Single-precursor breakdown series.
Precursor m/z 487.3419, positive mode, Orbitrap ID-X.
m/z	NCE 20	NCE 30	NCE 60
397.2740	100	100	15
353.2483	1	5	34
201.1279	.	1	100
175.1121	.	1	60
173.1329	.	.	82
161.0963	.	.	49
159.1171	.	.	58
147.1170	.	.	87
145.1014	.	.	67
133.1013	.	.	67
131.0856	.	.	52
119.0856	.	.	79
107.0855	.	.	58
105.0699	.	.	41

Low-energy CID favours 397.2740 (C26H37O3+), whereas high-energy CID favours 201.1279 (C14H17O+).
By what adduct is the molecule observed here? [M+H]+. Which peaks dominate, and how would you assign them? 397.2740 C26H37O3+; 353.2483 C24H33O2+; 201.1279 C14H17O+; 175.1121 C12H15O+; 173.1329 C13H17+; 161.0963 C11H13O+; 159.1171 C12H15+; 147.1170 C11H15+. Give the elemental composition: C30H46O5. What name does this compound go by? 11-Anhydro-16-oxoalisol A. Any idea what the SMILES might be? CC(CC(O)C(O)C(C)(C)O)C1=C2C=CC3C4(C)CCC(=O)C(C)(C)C4CCC3(C)C2(C)CC1=O.
